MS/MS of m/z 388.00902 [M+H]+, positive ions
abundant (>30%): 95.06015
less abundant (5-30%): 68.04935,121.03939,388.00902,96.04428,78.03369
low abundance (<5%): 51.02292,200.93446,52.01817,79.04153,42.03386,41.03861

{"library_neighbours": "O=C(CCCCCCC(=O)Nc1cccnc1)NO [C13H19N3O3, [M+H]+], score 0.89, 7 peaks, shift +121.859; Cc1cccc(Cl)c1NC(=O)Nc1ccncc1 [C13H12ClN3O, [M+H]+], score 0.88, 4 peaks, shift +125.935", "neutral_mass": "387.0019", "formula": "C17H11BrFN3O2", "class": "Organic oxygen compounds > Organooxygen compounds > Carbonyl compounds", "name": "ERK5-IN-2", "smiles": "O=C(Nc1cccnc1)c1cc(C(=O)c2c(F)cccc2Br)c[nH]1", "instrument": "Orbitrap ID-X, MSn scans merged into one pseudo-MS2", "collision_energy": "merged NCE 20/30/40/60"}
